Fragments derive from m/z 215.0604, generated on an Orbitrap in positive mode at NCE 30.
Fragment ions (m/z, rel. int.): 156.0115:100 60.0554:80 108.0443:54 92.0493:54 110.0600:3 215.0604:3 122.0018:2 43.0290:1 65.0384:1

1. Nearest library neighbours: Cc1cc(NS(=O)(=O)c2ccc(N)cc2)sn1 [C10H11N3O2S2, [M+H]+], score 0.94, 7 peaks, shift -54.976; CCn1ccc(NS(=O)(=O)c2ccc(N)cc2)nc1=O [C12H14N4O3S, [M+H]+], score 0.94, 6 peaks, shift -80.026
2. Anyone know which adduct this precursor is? [M+H]+
3. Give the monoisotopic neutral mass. 214.0524
4. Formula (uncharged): C7H10N4O2S
5. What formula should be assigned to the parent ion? C7H11N4O2S+
6. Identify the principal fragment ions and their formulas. 156.0115 C6H6NO2S+, 92.0493 C6H6N+, 60.0554 CH6N3+
7. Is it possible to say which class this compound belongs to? Benzenoids > Benzene and substituted derivatives > Benzenesulfonamides
8. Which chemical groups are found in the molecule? aniline nitrogen, sulfonamide, guanidine, benzene ring
9. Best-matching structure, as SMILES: NC(N)=NS(=O)(=O)c1ccc(N)cc1
10. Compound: sulfaguanidine
